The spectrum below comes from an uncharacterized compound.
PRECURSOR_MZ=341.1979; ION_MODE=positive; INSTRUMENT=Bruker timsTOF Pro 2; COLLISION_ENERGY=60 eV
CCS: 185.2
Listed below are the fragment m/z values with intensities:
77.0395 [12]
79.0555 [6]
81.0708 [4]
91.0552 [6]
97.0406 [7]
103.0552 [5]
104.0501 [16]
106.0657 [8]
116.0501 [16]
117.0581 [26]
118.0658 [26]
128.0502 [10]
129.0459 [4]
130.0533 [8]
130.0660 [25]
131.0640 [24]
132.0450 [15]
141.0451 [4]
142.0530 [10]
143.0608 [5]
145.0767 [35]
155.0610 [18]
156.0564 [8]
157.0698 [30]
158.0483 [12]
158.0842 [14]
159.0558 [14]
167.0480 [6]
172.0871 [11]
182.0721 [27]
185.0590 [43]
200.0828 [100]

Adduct [M+H]+ -> M = 341.1979 - 1.0073 = 340.1906 Da
Of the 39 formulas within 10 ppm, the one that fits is C19H24N4O2 (+2.1 ppm, RDBE 10).
Sub-formulas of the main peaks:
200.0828 C11H10N3O+, loss of C8H15NO
182.0721 C11H8N3+, loss of C8H17NO2
155.0610 C10H7N2+, loss of C9H18N2O2
145.0767 C9H9N2+, loss of C10H16N2O2
130.0660 C9H8N+, loss of C10H17N3O2
118.0658 C8H8N+, loss of C11H17N3O2
117.0581 C8H7N+, loss of C11H18N3O2
Each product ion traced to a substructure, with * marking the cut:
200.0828 *C(=O)Nc1cnn(C)c1-c1ccccc1
155.0610 *c1cnn(C)c1-c1ccccc1
145.0767 *c1cnn(*)c1-c1ccccc1
The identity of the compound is Cn1ncc(NC(=O)N2CCOCC3(CCC3)C2)c1-c1ccccc1, formula C19H24N4O2.
Closely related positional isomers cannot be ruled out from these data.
